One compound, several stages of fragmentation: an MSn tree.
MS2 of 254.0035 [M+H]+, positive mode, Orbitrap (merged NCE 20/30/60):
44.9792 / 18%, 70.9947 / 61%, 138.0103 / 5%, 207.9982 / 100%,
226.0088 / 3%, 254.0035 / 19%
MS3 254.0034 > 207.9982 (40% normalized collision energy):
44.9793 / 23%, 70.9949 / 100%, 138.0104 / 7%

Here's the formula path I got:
C11H9ClNO2S+ -(CH2O2)-> C10H7ClNS+
{"formula": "C11H8ClNO2S", "smiles": "c1(-c2nc(CC(=O)O)cs2)cccc(Cl)c1"}
